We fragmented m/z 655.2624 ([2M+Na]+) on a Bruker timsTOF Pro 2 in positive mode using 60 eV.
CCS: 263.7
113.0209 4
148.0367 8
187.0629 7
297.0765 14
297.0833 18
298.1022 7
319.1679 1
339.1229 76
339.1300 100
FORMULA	C16H20N4OS
SMILES	CC(C)Sc1ccccc1C(=O)Nc1nnc2n1CCCC2
